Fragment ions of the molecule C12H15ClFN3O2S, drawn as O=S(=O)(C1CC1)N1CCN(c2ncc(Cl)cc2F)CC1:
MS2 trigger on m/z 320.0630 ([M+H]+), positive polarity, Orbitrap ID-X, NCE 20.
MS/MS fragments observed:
68.0493 4
69.0571 16
147.0119 6
172.0198 4
174.0358 3
200.0385 3
215.0620 20
320.0630 100
